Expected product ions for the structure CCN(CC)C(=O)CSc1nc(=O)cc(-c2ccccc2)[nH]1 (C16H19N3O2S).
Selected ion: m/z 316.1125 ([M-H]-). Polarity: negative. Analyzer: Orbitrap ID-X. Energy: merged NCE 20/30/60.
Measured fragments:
<pre>
[57.9751,152]
[72.9748,106] "C2HOS-"
[169.0402,428] "C10H5N2O-"
[171.0556,153] "C10H7N2O-"
[215.0280,245] "C11H7N2OS-"
[216.0359,144] "C11H8N2OS-"
[243.0231,1000] "C12H7N2O2S-"
[316.1116,495] "C16H18N3O2S-"
</pre>
